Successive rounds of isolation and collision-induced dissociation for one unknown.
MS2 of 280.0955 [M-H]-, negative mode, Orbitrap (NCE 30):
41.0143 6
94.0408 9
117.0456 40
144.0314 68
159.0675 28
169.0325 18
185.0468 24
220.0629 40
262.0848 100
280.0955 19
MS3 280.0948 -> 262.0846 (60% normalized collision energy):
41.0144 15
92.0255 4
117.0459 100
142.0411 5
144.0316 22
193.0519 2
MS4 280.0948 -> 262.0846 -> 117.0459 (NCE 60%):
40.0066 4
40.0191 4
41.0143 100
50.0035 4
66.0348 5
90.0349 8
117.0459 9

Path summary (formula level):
C13H10N7O- -(H2O)-> C13H8N7-
Q: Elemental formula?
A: C13H11N7O
Q: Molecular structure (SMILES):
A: O=C(Nc1ccccc1-c1ncn[nH]1)c1nccnc1N
